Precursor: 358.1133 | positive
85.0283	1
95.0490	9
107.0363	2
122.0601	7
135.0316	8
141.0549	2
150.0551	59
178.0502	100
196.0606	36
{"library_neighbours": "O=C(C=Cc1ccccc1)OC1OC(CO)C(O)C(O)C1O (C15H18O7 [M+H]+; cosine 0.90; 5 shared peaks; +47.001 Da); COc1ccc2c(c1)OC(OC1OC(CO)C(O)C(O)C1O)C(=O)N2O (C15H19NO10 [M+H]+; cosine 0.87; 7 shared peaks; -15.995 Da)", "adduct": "[M+H]+", "formula": "C15H19NO9", "class": "Organic oxygen compounds > Organooxygen compounds > Carbohydrates and carbohydrate conjugates", "smiles": "O(C)c1ccc2c(c1)OC(OC1OC(CO)C(O)C(O)C1O)C(=O)N2", "name": "(2S,3R,4S,5S,6R)-2-[[(2R)-3-hydroxy-7-methoxy-2H-1,4-benzoxazin-2-yl]oxy]-6-(hydroxymethyl)oxane-3,4,5-triol", "main_family": "Poaceae", "instrument": "Orbitrap ID-X", "collision_energy": "stepped or merged NCE 15/20/60"}
